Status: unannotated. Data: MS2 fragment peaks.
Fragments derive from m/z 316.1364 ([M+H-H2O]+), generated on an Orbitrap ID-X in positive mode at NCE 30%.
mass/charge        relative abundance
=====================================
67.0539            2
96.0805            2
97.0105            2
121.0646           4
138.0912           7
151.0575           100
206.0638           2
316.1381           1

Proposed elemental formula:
C18H23NO3S
Resolved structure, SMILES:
Cc1cc(C(O)CNC(=O)C2(c3cccs3)CCCC2)c(C)o1
